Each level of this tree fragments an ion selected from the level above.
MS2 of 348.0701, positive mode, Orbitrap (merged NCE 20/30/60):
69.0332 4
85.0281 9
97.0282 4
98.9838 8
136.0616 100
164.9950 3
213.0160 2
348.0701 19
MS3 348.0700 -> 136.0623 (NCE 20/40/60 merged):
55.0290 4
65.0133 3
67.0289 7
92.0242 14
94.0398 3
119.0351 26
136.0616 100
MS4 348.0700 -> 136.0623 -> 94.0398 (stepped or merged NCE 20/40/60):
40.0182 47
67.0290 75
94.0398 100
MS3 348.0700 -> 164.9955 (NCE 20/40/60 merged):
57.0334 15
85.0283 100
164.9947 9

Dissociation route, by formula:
C10H15N5O7P+ -(C5H9O7P)-> C5H6N5+ -(CH2N2)-> C4H4N3+
1. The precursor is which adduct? [M+H]+
2. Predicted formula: C10H14N5O7P
3. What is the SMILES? c12ncnc(N)c1ncn2C1OC(CO)C(OP(=O)(O)O)C1O
4. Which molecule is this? 3'-Adenylic acid
5. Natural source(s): Homo sapiens, Escherichia coli
